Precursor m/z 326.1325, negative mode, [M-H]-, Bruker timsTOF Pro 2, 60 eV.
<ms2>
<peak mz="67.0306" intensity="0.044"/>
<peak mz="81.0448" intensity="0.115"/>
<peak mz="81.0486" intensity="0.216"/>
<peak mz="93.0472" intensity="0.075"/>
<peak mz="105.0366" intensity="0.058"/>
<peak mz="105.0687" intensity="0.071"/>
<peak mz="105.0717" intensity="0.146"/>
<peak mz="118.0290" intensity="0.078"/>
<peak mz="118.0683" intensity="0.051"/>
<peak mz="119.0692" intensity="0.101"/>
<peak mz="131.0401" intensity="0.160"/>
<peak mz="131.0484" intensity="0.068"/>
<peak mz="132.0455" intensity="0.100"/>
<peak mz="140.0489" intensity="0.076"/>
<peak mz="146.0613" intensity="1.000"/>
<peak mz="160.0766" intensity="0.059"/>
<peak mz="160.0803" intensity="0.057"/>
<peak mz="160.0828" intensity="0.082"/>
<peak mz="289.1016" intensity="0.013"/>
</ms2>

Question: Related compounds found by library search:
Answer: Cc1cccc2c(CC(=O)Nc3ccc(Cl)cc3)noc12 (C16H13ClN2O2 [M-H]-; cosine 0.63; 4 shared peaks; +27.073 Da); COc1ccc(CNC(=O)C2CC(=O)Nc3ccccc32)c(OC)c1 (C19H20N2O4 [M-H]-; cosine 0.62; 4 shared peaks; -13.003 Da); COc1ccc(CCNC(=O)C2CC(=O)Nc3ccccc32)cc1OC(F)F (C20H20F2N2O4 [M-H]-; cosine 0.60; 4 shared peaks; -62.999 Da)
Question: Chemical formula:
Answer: C15H19F2N3O3
Question: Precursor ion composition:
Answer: C15H18F2N3O3-
Question: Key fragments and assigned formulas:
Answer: 146.0613 C9H8NO-, 131.0484 C9H7O-, 119.0692 C6H9F2-, 81.0448 C4H5N2-, 67.0306 C3H3N2-
Question: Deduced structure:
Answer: Cn1nccc1C(NC(=O)CC12CCCCC1C2(F)F)C(=O)O
